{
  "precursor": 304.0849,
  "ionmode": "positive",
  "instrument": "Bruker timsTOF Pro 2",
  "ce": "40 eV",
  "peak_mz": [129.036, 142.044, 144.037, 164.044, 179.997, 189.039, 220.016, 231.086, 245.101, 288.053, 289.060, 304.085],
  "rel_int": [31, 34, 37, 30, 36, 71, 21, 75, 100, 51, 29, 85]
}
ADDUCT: [M+H]+
NEUTRAL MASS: 303.0766
CANDIDATE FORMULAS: C14H14N3O3P (+1.1 ppm), C11H12F3N5S (+3.5 ppm), C8H16F2N3O5P (-6.4 ppm), C11H20Cl2FNO3 (-9.3 ppm); 49 CHNOPSFCl formulas within 10 ppm
FORMULA: C11H12F3N5S
FRAGMENTS: 289.060 C10H10F3N5S+, 288.053 C10H9F3N5S+, 179.997 C5H3F3N2S+, 142.044 C5H8N3S+
NEUTRAL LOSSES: CH3 (a methyl radical) to 289.060
SMILES: CC(C)c1nnc(Sc2nccc(C(F)(F)F)n2)n1C
NAME: 2-{[4-methyl-5-(propan-2-yl)-4H-1,2,4-triazol-3-yl]sulfanyl}-4-(trifluoromethyl)pyrimidine
